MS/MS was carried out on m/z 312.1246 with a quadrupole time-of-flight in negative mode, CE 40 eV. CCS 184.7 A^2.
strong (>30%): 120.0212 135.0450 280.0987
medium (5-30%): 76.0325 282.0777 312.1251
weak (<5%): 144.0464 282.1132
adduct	[M-H]-
formula	C18H19NO4
smiles	COC(=O)c1cccc(C(=O)Nc2cccc(C(C)OC)c2)c1
